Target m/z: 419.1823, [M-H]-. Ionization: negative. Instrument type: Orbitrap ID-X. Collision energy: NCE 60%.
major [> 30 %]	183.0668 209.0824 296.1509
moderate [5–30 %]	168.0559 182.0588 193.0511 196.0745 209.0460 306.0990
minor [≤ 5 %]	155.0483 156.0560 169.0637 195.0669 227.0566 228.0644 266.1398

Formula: C22H24N6O3
Fragments: 296.1509 C16H18N5O-; 209.0824 C12H9N4-; 183.0668 C10H7N4-
Groups: amide, tertiary amine, benzene ring, morpholine, furan
Smiles: Nc1c(C(=O)NCc2ccco2)c2nc3ccccc3nc2n1CCN1CCOCC1
